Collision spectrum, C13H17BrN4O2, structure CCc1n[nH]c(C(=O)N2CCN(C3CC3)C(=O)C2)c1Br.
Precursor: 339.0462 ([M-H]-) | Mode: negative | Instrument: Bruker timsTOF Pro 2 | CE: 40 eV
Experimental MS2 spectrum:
'78.920' '65' Br-
'117.930' '13'
'139.052' '9' C6H7N2O2-
'143.945' '48' C4H3BrN-
'172.972' '100' C5H6BrN2-
'176.046' '6' C8H6N3O2-
'198.988' '7'
'256.010' '20' C9H11BrN3O-
Collision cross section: 173.9
